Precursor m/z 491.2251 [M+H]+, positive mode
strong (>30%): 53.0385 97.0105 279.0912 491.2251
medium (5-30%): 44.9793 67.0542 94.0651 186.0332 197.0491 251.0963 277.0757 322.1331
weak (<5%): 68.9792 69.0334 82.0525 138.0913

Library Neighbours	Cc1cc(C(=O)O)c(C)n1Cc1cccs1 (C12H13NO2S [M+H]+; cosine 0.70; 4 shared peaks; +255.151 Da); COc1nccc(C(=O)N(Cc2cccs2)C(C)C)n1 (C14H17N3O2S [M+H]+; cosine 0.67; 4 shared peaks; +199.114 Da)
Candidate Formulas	C23H34N6O2S2 (-1.3 ppm), C16H31F4N8O3P (-3.0 ppm), C16H39N6O5PS2 (+3.5 ppm), C20H41ClFN2O4PS (-3.9 ppm); 129 CHNOPSFCl formulas within 5 ppm
Formula	C23H34N6O2S2
Fragments	322.1331 C14H20N5O2S+, 279.0912 C12H15N4O2S+, 277.0757 C12H13N4O2S+, 251.0963 C11H15N4OS+, 97.0105 C5H5S+, 94.0651 C6H8N+, 67.0542 C5H7+, 53.0385 C4H5+
Rdbe	10
Smiles	CCCCN(CCNC(=O)C1CCCN(c2nnc(N3CCCC3=O)s2)C1)Cc1cccs1
Instrument	Orbitrap ID-X, MSn scans merged into one pseudo-MS2
Collision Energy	NCE 20/40/45/60 merged
